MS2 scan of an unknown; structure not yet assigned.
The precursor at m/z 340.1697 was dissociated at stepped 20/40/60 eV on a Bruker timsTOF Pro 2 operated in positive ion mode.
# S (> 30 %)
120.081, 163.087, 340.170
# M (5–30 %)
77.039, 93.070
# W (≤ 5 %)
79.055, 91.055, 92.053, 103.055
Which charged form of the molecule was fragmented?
[M+H]+
State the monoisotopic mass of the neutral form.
339.1617
Identify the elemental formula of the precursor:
C16H26N3O3S+
Peak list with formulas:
163.087 C9H11N2O+; 120.081 C8H10N+; 93.070 C7H9+; 91.055 C7H7+; 77.039 C6H5+
Fragment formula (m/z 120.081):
C8H10N+
Single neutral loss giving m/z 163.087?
C7H15NO2S
What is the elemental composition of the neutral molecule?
C16H25N3O3S
Calc. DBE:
6
Q: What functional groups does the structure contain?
sulfone, urea, pyridine
Identify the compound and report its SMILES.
Cc1ccc(CNC(=O)N2CCC(C)(C)S(=O)(=O)CC2)nc1C
Compound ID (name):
N-[(5,6-dimethylpyridin-2-yl)methyl]-7,7-dimethyl-1,1-dioxo-1lambda6,4-thiazepane-4-carboxamide
